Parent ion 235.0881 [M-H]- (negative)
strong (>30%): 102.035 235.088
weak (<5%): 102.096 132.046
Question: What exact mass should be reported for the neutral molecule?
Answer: 236.0950
Question: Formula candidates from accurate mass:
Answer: C15H12N2O (+1.8 ppm), C12H13FN2O2 (-3.1 ppm), C8H9FN8 (+8.3 ppm); 10 CHNOPSFCl formulas within 10 ppm
Question: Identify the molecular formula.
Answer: C15H12N2O
Question: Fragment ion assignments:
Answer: 132.046 C8H6NO-; 102.035 C7H4N-
Question: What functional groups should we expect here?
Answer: amide; nitrile; benzene ring
Question: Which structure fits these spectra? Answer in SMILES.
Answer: Cc1ccc(NC(=O)c2cccc(C#N)c2)cc1
Question: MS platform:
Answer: Bruker timsTOF Pro 2
Question: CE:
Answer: 20 eV
Question: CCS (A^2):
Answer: 156.6
